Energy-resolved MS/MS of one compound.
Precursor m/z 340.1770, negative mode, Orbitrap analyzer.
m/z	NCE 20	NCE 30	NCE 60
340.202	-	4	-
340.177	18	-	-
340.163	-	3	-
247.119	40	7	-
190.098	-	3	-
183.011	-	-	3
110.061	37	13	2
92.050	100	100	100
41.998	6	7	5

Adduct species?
[M-H]-
Major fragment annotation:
247.119 C12H15N4O2-, 110.061 C6H8NO-, 92.050 C6H6N-
Write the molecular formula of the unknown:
C18H23N5O2
Please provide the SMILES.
CN(C(=O)C1CCCN(C(=O)Nc2ccccc2)C1)c1cnn(C)c1
Which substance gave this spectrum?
N3-methyl-N3-(1-methyl-1H-pyrazol-4-yl)-N1-phenylpiperidine-1,3-dicarboxamide
